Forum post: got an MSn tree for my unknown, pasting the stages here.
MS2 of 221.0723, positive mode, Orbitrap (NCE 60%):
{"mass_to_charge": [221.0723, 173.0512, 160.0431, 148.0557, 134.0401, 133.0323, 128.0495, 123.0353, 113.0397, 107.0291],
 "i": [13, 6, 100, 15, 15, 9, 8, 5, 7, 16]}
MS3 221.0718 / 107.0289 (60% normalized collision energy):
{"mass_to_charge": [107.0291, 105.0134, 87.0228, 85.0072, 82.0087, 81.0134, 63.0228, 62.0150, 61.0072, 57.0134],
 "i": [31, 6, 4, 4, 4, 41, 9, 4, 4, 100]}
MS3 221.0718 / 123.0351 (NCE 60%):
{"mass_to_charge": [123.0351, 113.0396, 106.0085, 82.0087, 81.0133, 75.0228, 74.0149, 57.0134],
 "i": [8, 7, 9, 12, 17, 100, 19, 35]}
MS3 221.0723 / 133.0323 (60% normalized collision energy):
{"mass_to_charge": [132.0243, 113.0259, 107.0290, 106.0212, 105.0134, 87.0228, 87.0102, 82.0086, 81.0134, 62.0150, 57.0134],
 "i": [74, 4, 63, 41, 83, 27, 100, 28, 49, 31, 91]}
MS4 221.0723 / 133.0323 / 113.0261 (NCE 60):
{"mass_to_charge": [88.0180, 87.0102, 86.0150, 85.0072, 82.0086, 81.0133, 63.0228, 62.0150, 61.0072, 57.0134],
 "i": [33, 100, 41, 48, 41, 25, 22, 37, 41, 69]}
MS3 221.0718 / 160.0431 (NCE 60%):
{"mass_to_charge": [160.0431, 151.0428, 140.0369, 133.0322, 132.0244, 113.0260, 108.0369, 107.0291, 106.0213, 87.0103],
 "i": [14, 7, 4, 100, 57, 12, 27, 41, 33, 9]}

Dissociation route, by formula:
C11H10FN2O2+, minus C2H5O2 gives C9H5FN2+
What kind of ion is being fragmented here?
[M+H]+
From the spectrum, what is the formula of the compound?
C11H9FN2O2
Annotation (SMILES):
Cc1cc(C(=O)O)nn1-c1cccc(F)c1
